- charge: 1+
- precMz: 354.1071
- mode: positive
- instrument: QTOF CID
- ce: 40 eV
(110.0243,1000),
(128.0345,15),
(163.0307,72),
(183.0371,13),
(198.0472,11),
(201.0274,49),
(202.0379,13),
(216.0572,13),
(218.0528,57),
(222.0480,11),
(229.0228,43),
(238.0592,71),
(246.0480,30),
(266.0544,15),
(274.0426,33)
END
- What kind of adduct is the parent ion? [M+H]+
- Give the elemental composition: C16H14F3N3O3
- Write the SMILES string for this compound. Cc1cc(-c2nc(-c3ccc(OC(C)C)cc3C(F)(F)F)no2)no1
